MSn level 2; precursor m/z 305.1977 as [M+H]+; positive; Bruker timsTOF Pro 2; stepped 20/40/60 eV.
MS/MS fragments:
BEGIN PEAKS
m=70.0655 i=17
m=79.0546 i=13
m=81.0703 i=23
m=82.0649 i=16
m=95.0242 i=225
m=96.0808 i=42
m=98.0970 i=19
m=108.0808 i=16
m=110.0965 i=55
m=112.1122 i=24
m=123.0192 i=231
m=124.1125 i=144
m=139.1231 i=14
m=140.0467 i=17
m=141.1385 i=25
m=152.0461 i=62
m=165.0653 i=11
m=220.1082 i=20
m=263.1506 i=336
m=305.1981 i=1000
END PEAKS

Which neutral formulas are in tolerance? C9H24N10S (-0.6 ppm), C16H24N4O2 (+1.6 ppm), C9H21FN10O (+6.7 ppm), C14H23F3N4 (+9.7 ppm); 12 CHNOPSFCl formulas within 10 ppm
Give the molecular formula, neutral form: C16H24N4O2
Peak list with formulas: 263.1506 C13H19N4O2+; 152.0461 C6H6N3O2+; 124.1125 C8H14N+; 123.0192 C5H3N2O2+; 110.0965 C7H12N+; 96.0808 C6H10N+; 95.0242 C4H3N2O+
Identify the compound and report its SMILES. CC(C)Oc1cnc(C(=O)N2CCC3(CCN(C)C3)C2)cn1
